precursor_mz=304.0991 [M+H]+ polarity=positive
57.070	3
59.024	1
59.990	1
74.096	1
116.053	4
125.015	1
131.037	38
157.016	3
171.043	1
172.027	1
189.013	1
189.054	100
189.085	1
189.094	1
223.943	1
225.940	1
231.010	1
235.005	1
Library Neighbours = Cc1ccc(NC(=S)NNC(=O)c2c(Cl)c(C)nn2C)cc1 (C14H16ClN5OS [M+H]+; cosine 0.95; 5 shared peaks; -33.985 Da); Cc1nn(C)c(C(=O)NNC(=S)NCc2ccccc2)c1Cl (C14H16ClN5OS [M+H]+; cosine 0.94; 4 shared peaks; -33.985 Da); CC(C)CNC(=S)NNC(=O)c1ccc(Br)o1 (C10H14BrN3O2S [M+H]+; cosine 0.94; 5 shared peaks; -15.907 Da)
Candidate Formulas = C11H18ClN5OS (-0.8 ppm), C14H19F2NS2 (-2.9 ppm), C10H22ClNO5S (+3.6 ppm), C9H22NO6PS (+4.2 ppm), C14H16F3NOS (+4.5 ppm); 25 CHNOPSFCl formulas within 5 ppm
Formula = C11H18ClN5OS
Fragments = 189.054 C6H10ClN4O+, 131.037 C5H8ClN2+, 116.053 C5H10NS+, 57.070 C4H9+
Groups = amide; pyrazole; aryl chloride
Smiles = CCCCNC(=S)NNC(=O)c1c(Cl)c(C)nn1C
Name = N-butyl-2-[(4-chloro-1,3-dimethyl-1H-pyrazol-5-yl)carbonyl]hydrazinecarbothioamide
Instrument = Orbitrap ID-X
Collision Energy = NCE 20%
